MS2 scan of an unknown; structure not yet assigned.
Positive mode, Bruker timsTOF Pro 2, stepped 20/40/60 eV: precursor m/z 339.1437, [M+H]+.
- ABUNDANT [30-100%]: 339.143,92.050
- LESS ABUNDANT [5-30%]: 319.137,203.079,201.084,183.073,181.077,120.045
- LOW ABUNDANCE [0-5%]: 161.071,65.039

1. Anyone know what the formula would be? C16H17F3N4O
2. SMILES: Cc1cccnc1C(=O)N1CCCC(c2ncc(C(F)(F)F)[nH]2)C1
3. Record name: 3-methyl-2-{3-[5-(trifluoromethyl)-1H-imidazol-2-yl]piperidine-1-carbonyl}pyridine
